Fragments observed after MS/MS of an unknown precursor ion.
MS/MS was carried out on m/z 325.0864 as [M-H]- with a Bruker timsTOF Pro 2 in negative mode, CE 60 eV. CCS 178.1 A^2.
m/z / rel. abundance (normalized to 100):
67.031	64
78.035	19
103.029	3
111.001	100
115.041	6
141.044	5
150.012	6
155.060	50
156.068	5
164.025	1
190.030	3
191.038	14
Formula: C17H15ClN4O. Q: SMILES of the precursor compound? O=C(NCC(c1ccc(Cl)cc1)n1ccnc1)c1ccncc1.
